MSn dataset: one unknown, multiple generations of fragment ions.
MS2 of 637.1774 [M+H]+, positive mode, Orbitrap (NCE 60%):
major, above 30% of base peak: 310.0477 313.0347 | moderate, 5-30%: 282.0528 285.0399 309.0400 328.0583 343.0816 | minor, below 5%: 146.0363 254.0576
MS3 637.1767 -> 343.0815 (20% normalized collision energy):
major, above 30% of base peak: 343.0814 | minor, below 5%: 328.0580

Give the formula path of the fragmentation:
C29H33O16+ -(C11H18O9)-> C18H15O7+
FORMULA: C29H32O16
CLASS: Phenylpropanoids and polyketides > Isoflavonoids > Isoflavonoid O-glycosides
SMILES: COc1c(OC2OC(COC3OCC(O)(CO)C3O)C(O)C(O)C2O)cc2occ(-c3ccc4c(c3)OCO4)c(=O)c2c1OC
